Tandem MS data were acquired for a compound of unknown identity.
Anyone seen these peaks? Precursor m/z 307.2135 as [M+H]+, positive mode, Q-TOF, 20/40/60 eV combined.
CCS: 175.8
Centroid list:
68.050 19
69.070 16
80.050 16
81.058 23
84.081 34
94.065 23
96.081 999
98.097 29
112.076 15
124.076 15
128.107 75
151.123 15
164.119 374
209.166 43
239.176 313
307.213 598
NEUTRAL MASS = 306.2056
PRECURSOR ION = C16H27N4O2+
FRAGMENTS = 239.176 C13H23N2O2+; 164.119 C9H14N3+; 96.081 C6H10N+
FORMULA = C16H26N4O2
RDBE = 6
GROUPS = amide; tertiary amine; morpholine; pyrrolidine; pyrazole
SMILES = CC1CN(C(=O)CN2CCCC2Cn2cccn2)CC(C)O1
